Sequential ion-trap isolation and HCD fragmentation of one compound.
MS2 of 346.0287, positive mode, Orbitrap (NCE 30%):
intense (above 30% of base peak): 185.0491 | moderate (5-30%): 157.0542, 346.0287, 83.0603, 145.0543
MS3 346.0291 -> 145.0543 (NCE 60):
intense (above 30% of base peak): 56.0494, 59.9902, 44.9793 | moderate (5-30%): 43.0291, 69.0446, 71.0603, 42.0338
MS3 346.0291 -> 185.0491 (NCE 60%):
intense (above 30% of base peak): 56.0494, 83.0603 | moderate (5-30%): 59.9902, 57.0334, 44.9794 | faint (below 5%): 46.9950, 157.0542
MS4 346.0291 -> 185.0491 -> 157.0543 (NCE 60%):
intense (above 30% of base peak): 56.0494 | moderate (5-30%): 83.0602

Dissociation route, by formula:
C12H14Cl2N5OS+ -(C8H5Cl2NO)-> C4H9N4S+
C12H14Cl2N5OS+ -(C6H5Cl2N)-> C6H9N4OS+ -(CO)-> C5H9N4S+
ADDUCT: [M+H]+
FORMULA: C12H13Cl2N5OS
SMILES: CCc1nnc(SCC(=O)Nc2cc(Cl)cc(Cl)c2)n1N
